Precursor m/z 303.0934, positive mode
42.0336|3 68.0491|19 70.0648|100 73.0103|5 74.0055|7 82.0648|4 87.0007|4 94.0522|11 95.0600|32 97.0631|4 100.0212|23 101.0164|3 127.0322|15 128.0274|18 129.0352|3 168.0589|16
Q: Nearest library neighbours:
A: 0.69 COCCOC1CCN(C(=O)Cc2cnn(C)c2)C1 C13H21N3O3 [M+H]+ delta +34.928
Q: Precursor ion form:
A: [M+H]+
Q: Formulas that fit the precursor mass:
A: C11H18N4O2S2 (-3.3 ppm), C12H24Cl2O2S (-4.2 ppm), C9H17F3N4S2 (+4.8 ppm); 30 CHNOPSFCl formulas within 5 ppm
Q: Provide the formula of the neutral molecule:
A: C11H18N4O2S2
Q: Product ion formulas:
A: 100.0212 C4H6NS+; 95.0600 C5H7N2+; 70.0648 C4H8N+
Q: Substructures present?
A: sulfonamide, pyrrolidine
Q: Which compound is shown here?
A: N-methyl-N-[1-(3-methyl-1,2,4-thiadiazol-5-yl)pyrrolidin-3-yl]cyclopropanesulfonamide
Q: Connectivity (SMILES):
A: Cc1nsc(N2CCC(N(C)S(=O)(=O)C3CC3)C2)n1
Q: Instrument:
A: Orbitrap ID-X
Q: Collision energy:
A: 60% (normalized)
